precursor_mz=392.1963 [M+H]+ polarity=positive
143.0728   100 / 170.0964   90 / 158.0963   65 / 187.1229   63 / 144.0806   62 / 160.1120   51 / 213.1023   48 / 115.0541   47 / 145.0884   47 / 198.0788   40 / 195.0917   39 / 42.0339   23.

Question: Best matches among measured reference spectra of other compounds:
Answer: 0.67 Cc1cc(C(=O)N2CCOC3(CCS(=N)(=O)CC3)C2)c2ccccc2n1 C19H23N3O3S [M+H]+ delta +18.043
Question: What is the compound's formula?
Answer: C23H25N3O3
Question: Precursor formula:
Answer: C23H26N3O3+
Question: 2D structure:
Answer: CCOC(=O)Cc1ccc(NC(=O)N2CCc3cn(C)c4cccc(c34)C2)cc1
Question: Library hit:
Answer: ETHYL 2-(4-{[(1-METHYL-1,3,4,6-TETRAHYDRO-5H-AZEPINO[5,4,3-CD]INDOL-5-YL)CARBONYL]AMINO}PHENYL)ACETATE
Question: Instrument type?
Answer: Orbitrap ID-X, MSn scans merged into one pseudo-MS2
Question: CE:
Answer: stepped or merged NCE 20/30/40/60
